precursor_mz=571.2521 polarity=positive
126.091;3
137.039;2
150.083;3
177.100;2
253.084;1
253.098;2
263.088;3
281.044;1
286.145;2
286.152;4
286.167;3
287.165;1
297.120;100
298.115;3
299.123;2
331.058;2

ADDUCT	[2M+Na]+
NEUTRAL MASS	274.1317
FORMULA	C15H18N2O3
SMILES	Cc1ccc(NC(=O)CCN2C(=O)CCC2=O)cc1C
INSTRUMENT	Bruker timsTOF Pro 2
COLLISION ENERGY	60 eV
CCS	234.2
